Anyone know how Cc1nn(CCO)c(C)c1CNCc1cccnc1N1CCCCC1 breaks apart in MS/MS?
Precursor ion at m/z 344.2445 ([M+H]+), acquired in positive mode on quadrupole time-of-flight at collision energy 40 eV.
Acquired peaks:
[109.076,25]
[147.092,8]
[153.103,100]
[175.123,14]
CCS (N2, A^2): 179.4
